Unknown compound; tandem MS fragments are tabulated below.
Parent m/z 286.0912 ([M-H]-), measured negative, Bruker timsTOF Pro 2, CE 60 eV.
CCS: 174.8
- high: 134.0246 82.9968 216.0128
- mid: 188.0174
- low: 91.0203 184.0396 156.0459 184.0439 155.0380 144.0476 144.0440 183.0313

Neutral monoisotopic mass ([M-H]-): 286.0912 + 1.0073 = 287.0985 Da
Mass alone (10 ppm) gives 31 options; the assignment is C16H17NO2S, error +1.7 ppm, RDBE 9.
Fragment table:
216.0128 C11H6NO2S-, loss of C5H10
188.0174 C10H6NOS-, loss of C6H10O
134.0246 C7H4NO2-, loss of C9H12S
91.0203 C6H3O-, loss of C10H13NOS
82.9968 C4H3S-, loss of C12H13NO2
Give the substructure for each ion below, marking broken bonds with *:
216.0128 *Oc1cccc(NC(=O)c2ccsc2)c1
134.0246 *Oc1cccc(NC(*)=O)c1
91.0203 *Oc1cccc(*)c1
82.9968 *c1ccsc1
Annotation: O=C(Nc1cccc(OC2CCCC2)c1)c1ccsc1, C16H17NO2S
